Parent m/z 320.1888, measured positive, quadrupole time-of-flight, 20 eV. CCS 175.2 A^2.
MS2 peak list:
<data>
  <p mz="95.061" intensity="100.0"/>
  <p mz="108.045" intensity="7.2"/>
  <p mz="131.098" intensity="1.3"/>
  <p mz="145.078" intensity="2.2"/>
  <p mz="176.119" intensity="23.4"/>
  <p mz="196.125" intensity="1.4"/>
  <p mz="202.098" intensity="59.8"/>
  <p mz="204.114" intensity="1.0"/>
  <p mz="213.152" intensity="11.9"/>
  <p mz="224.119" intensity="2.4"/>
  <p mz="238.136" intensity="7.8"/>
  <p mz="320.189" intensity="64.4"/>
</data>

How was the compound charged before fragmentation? [M+H]+
Exact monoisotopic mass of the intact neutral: 319.1808
Deduce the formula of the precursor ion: C16H23FN5O+
Interpreted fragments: 238.136 C12H17FN3O+; 213.152 C10H18FN4+; 202.098 C11H12N3O+; 176.119 C10H14N3+; 108.045 C6H6NO+
What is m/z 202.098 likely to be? C11H12N3O+
What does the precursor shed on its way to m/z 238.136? C4H6N2
From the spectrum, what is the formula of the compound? C16H22FN5O
Unsaturation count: 8
Anyone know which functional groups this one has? amide; tertiary amine; pyrrolidine; pyrazole
Tentative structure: Cc1[nH]ccc1C(=O)NCC1CC(F)CN1Cc1cnn(C)c1
